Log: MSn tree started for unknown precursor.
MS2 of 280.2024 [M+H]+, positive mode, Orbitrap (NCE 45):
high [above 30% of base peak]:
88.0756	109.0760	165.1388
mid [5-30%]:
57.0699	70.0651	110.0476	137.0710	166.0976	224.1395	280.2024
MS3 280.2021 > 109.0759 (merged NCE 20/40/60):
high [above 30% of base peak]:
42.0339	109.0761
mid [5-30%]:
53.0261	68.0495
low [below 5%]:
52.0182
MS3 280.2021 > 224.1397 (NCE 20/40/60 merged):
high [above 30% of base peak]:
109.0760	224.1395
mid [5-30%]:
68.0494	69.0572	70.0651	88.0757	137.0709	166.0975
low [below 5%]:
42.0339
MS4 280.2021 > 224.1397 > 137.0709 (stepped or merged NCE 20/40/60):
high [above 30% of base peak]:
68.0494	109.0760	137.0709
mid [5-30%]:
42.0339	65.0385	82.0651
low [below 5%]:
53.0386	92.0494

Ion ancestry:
C15H26N3O2+ -(C9H17NO2)-> C6H9N2+
C15H26N3O2+ -(C4H8)-> C11H18N3O2+ -(C4H9NO)-> C7H9N2O+
1. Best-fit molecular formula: C15H25N3O2
2. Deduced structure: Cc1nn(CC(C)C)c(C)c1CC(=O)N1CC(C)(O)C1
